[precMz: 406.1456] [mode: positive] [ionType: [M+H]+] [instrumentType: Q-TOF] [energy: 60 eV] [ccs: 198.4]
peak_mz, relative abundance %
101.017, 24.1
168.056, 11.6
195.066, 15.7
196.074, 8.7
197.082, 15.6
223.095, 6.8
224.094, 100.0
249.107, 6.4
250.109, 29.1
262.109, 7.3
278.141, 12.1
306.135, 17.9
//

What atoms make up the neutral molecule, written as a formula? C20H19N7OS. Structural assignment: O=C(Nc1nccs1)C1CCN(c2ncnc3c2cnn3-c2ccccc2)CC1.
